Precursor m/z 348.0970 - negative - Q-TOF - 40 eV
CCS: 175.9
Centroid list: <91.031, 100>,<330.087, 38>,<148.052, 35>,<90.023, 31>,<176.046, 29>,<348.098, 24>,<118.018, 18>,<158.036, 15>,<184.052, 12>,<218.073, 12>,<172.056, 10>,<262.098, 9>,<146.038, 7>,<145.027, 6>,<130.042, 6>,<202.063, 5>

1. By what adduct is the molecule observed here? [M-H]-
2. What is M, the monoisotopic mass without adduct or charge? 349.1038
3. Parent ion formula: C17H13F3N3O2-
4. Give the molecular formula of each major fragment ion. 330.087 C17H11F3N3O-, 184.052 C10H6N3O-, 176.046 C8H6N3O2-, 158.036 C8H4N3O-, 148.052 C7H6N3O-
5. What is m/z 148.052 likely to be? C7H6N3O-
6. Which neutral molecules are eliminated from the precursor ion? H2O (water) to 330.087
7. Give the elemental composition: C17H14F3N3O2
8. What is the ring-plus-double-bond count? 11
9. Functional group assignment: amide; alcohol; nitrile; benzene ring; pyrrolidine; trifluoromethyl
10. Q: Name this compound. 5-{4-hydroxy-2-[2-(trifluoromethyl)phenyl]pyrrolidine-1-carbonyl}-1H-pyrrole-3-carbonitrile
11. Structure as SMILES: N#Cc1c[nH]c(C(=O)N2CC(O)CC2c2ccccc2C(F)(F)F)c1
